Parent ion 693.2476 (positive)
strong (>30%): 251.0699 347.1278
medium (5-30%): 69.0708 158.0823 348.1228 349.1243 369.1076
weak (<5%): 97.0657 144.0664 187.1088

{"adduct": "[2M+H]+", "formula": "C14H22N2O6S", "fragments": "251.0699 C8H15N2O5S+, 97.0657 C6H9O+, 69.0708 C5H9+", "rdbe": "5", "smiles": "O=C(O)C1CN(S(=O)(=O)C2CN(C(=O)C3CCCC3)C2)CCO1", "name": "4-[(1-cyclopentanecarbonylazetidin-3-yl)sulfonyl]morpholine-2-carboxylic acid", "instrument": "Bruker timsTOF Pro 2", "collision_energy": "stepped 20/40/60 eV", "ccs": "251.2"}
